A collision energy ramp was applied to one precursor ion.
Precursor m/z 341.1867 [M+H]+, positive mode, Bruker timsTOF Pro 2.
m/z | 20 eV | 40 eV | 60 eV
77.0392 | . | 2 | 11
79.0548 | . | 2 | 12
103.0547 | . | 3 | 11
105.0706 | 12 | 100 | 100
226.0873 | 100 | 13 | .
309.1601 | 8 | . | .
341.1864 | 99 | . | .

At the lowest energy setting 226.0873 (C14H12NO2+) is the base peak; at the highest, 105.0706 (C8H9+) is.
Q: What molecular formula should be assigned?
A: C20H24N2O3
Q: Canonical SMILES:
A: COC1CCN(C(=O)c2cccn(Cc3cccc(C)c3)c2=O)CC1
